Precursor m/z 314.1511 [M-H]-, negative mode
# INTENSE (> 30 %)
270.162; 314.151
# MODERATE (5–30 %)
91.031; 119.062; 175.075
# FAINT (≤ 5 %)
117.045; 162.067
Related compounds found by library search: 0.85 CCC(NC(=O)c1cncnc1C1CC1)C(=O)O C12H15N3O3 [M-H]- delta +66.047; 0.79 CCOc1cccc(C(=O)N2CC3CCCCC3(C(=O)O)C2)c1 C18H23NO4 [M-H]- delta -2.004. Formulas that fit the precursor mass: C17H21N3O3 (+0.3 ppm), C15H23F2N3S (+1.0 ppm), C10H27ClN5O2P (-2.3 ppm), C13H25F3NO2P (+2.8 ppm), C11H26ClN3O5 (+7.2 ppm); 34 CHNOPSFCl formulas within 10 ppm. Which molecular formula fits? C17H21N3O3. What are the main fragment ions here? 270.162 C16H20N3O-, 119.062 C7H7N2-, 91.031 C5H3N2-. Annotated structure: O=C(c1ccnc(C2CC2)n1)N1CC2CCCCC2(C(=O)O)C1. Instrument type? Bruker timsTOF Pro 2. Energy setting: 20/40/60 eV combined. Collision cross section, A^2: 182.7.
